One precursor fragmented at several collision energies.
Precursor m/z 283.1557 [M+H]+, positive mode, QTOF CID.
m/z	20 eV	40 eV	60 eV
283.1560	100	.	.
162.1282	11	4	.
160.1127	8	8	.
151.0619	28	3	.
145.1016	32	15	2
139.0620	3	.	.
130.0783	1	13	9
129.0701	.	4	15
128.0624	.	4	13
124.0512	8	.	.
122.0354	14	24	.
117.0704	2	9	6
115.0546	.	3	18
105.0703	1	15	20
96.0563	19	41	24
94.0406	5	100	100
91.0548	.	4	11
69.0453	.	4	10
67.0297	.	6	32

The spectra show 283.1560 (C16H19N4O+) as the strongest signal at low energy, with 94.0406 (C4H4N3+) taking its place at high energy.
FRAGMENTS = 162.1282 C11H16N+; 151.0619 C6H7N4O+; 145.1016 C11H13+; 130.0783 C10H10+; 129.0701 C10H9+; 128.0624 C10H8+; 122.0354 C5H4N3O+; 115.0546 C9H7+
FORMULA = C16H18N4O
SMILES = Cc1ccccc1C1CCN(C(=O)c2nccnc2N)C1
